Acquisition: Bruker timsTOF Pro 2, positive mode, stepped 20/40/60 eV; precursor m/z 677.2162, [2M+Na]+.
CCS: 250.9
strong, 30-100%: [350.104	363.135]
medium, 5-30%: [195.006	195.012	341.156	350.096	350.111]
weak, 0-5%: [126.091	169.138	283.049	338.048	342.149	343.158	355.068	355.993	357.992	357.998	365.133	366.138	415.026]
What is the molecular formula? C15H21NO5S. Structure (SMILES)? COC1CCN(S(=O)(=O)c2ccc(C(C)(C)C(=O)O)cc2)C1.
